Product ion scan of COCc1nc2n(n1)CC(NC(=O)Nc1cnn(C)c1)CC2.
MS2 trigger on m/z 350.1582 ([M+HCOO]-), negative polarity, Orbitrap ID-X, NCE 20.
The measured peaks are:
        m/e  I(rel) [%]
     41.998           5
     44.998          26
    139.063           3
    181.110          33
    207.089          20
    304.153         100
